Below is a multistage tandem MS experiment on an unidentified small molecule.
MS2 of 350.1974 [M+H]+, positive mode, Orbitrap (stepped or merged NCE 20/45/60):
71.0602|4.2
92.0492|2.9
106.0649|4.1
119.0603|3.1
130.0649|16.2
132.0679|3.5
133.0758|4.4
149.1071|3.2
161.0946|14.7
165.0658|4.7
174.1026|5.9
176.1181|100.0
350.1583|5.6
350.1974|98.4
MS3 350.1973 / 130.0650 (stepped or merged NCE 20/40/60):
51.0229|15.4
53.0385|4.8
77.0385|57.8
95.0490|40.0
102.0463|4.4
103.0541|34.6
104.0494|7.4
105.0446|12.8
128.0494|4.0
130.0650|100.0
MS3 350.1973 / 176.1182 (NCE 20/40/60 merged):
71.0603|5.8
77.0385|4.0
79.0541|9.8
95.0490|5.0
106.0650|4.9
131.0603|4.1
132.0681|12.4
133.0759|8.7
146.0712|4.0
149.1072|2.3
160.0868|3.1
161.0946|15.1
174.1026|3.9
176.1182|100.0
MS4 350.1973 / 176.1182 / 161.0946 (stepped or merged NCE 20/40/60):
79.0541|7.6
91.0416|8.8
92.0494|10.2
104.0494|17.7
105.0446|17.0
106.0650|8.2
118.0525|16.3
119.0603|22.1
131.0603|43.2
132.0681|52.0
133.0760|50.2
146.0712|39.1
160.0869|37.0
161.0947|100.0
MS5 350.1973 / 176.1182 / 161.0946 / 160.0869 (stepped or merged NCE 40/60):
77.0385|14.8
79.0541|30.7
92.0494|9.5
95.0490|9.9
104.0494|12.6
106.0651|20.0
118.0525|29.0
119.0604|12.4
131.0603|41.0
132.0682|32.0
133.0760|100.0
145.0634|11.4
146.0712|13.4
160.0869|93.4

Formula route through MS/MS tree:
C20H24N5O+, minus C11H16N4O gives C9H8N+
C20H24N5O+, minus C10H10N2O gives C10H14N3+, minus CH3 gives C9H11N3+, minus H gives C9H10N3+
What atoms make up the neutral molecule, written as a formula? C20H23N5O. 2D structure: CN(C)c1ncc2c(n1)CCC(NC(=O)Cn1ccc3ccccc31)C2.
